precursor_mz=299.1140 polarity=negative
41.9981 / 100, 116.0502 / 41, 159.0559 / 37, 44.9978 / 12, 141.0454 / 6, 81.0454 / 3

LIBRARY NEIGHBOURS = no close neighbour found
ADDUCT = [M+HCOO]-
FORMULA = C14H14N4O
SMILES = Cc1cc(CNC(=O)c2cc3ccccc3[nH]2)n[nH]1
INSTRUMENT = Orbitrap ID-X
COLLISION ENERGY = NCE 60%
